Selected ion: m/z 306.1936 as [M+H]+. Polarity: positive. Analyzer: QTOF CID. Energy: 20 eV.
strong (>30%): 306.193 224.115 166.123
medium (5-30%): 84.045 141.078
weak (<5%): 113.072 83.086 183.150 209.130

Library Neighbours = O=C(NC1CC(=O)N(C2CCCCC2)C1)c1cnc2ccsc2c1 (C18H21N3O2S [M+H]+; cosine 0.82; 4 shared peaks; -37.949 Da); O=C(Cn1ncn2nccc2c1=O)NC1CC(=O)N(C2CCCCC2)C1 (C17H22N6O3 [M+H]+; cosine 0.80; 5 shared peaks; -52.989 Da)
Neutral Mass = 305.1852
Formula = C15H23N5O2
Smiles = CCn1nncc1C(=O)NC1CC(=O)N(C2CCCCC2)C1
